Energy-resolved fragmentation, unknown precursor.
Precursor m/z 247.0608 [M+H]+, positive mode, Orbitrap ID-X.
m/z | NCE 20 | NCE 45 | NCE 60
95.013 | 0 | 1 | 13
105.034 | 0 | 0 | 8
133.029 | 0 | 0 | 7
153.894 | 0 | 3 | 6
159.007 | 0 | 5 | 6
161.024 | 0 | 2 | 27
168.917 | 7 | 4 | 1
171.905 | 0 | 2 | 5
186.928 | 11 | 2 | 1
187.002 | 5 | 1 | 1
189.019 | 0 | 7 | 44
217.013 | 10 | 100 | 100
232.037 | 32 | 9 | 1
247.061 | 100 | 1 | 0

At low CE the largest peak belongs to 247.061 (C13H11O5+); by high CE, 217.013 (C11H5O5+) is largest.
{"formula": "C13H10O5", "smiles": "COc1c2ccoc2c(OC)c2oc(=O)ccc12", "name": "Isopimpinellin"}
